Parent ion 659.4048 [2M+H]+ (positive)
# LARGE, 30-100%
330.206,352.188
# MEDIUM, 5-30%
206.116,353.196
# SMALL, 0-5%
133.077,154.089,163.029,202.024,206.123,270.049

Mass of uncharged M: 329.1991. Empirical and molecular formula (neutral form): C20H27NO3. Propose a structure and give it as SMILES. CC1CCCC(C(=O)N2CCC(c3ccccc3C(=O)O)CC2)C1. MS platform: Bruker timsTOF Pro 2. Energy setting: stepped 20/40/60 eV. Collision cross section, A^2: 247.5.
